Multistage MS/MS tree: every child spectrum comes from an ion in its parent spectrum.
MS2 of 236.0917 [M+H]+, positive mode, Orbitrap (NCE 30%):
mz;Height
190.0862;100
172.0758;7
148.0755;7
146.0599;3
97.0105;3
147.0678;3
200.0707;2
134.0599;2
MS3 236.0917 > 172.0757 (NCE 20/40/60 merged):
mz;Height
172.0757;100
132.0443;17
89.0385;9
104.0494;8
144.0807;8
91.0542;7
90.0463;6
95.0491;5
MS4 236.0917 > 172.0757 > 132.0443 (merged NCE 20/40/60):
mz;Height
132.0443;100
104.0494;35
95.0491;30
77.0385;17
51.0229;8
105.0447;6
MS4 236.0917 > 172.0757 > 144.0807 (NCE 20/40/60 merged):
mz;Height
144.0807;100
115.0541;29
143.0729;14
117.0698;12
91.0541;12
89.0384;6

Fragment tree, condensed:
C12H14NO4+ -(CH4O3)-> C11H10NO+ -(C3H4)-> C8H6NO+
C12H14NO4+ -(CH4O3)-> C11H10NO+ -(CO)-> C10H10N+
1. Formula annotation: C12H13NO4
2. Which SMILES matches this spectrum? CC(O)(CN1Cc2ccccc2C1=O)C(=O)O
